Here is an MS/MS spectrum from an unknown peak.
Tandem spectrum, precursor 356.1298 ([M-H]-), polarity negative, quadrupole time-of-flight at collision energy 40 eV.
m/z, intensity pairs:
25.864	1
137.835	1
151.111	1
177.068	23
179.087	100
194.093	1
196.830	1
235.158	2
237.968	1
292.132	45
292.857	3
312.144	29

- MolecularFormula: C20H20FNO4
- SMILES: c1cc(C(=O)O)ccc1C(=O)NCC1(c2cccc(F)c2)CCOCC1
